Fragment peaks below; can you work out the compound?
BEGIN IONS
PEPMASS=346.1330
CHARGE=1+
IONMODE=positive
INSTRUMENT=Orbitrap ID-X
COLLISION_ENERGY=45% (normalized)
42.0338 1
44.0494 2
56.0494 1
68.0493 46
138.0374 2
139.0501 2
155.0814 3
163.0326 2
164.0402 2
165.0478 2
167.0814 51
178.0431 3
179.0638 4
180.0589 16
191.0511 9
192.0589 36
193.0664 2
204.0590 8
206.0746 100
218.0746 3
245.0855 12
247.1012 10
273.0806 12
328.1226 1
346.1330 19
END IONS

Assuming [M+H]+, what neutral mass results? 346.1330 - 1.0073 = 345.1257 Da.
31 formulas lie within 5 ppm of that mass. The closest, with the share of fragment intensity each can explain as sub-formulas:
C15H21ClFN3O3 +0.5 ppm, 99%
C16H19N5O2S -0.6 ppm, 100%
C14H21FN3O4P +1.0 ppm, 98%
C13H17F2N5O4 +2.5 ppm, 96%
Taking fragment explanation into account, C16H19N5O2S ranks highest (-0.6 ppm; RDBE 10).
Here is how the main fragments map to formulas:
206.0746 C10H12N3S+, loss of C6H8N2O2
192.0589 C9H10N3S+, loss of C7H10N2O2
180.0589 C8H10N3S+, loss of C8H10N2O2
167.0814 C8H11N2O2+, loss of C8H9N3S
68.0493 C4H6N+, loss of C12H14N4O2S
The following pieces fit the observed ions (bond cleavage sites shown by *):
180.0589 *N(*)c1ncnc2sc(CC)cc12
167.0814 *CCN1C(=O)N(CC)C(=O)C1C*
In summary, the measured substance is CCc1cc2c(N3CCN4C(=O)N(CC)C(=O)C4C3)ncnc2s1, of composition C16H19N5O2S.
